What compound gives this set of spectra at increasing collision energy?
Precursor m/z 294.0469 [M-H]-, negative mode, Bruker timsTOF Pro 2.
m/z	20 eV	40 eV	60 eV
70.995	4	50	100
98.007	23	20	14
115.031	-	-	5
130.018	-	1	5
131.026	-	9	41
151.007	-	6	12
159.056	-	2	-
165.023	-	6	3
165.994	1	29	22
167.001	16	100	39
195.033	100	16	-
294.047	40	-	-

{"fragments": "195.033 C9H8ClN2O-, 167.001 C7H4ClN2O-, 165.994 C7H3ClN2O-, 151.007 C7H4ClN2-, 131.026 C7H3N2O-, 98.007 C4H4NS-", "formula": "C13H14ClN3OS", "smiles": "CCNc1ccc(Cl)cc1NC(=O)c1scnc1C"}
